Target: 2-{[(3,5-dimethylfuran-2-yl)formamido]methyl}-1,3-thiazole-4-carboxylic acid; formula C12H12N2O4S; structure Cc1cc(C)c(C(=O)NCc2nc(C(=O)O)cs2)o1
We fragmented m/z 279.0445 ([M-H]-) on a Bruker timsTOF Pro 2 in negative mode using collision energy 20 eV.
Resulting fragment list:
high (over 30%): 235.053 [C11H11N2O2S-] | mid (5 to 30%): 162.055 113.018 [C4H5N2S-] | low (up to 5%): 113.015
CCS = 172.7
